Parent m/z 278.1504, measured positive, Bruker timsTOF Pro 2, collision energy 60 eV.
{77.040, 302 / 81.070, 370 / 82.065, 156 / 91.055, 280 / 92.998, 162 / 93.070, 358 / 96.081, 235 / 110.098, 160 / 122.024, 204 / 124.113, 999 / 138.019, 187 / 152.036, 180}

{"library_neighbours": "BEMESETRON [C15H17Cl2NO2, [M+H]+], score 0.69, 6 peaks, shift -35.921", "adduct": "[M+H]+", "candidate_formulas": "C14H19N3O3 (+1.7 ppm), C12H24NO4P (-4.2 ppm), C8H20N7O2P (+5.5 ppm), C9H19F4N3O2 (+6.4 ppm); 11 CHNOPSFCl formulas within 10 ppm", "formula": "C14H19N3O3", "groups": "amide; methoxy; secondary amine; pyridine; pyrrolidine", "smiles": "COc1cc(=O)[nH]cc1C(=O)NC12CCCC1CNC2"}
